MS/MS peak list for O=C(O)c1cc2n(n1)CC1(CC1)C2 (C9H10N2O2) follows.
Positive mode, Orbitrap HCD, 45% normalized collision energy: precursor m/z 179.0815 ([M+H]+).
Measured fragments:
51.0229 [4] "C4H3+"; 53.0021 [7]; 53.0385 [4] "C4H5+"; 55.0177 [4]; 67.0541 [9] "C5H7+"; 77.0384 [20]; 79.0177 [32]; 79.0540 [100]; 92.0256 [6]; 95.0490 [46]; 103.0541 [50]; 105.0334 [7]; 105.0447 [11] "C6H5N2+"; 105.0697 [13]; 161.0709 [21] "C9H9N2O+"; 179.0815 [36] "C9H11N2O2+"
